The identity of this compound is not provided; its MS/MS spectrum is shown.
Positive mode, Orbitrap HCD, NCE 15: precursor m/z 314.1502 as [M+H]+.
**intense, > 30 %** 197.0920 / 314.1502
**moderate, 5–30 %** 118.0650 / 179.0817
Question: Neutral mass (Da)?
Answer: 313.1426
Question: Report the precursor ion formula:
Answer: C17H20N3O3+
Question: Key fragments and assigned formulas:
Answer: 179.0817 C9H11N2O2+, 118.0650 C8H8N+
Question: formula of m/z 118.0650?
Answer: C8H8N+
Question: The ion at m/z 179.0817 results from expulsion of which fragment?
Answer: C8H9NO
Question: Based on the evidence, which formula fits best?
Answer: C17H19N3O3
Question: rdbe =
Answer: 10
Question: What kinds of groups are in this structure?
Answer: amide, benzene ring, pyrazole
Question: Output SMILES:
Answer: C1c2c(C(=O)N3Cc4ccccc4CO3)n[nH]c2C(C)OC1C
